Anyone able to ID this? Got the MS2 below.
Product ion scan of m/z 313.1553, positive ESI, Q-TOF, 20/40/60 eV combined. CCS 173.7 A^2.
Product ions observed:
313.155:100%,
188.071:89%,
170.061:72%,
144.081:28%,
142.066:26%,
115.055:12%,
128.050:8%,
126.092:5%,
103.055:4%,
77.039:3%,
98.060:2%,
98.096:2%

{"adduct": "[M+H]+", "neutral_mass": "312.1474", "precursor_ion": "C18H21N2O3+", "fragments": "188.071 C11H10NO2+; 170.061 C11H8NO+; 144.081 C10H10N+; 142.066 C10H8N+; 128.050 C9H6N+; 126.092 C7H12NO+", "diagnostic_ions": "77.039 = phenyl", "formula": "C18H20N2O3", "rdbe": "10", "groups": "ester, lactam, benzene ring, pyridine", "smiles": "CCN1CC(COC(=O)c2ccc3nc(C)ccc3c2)CC1=O"}
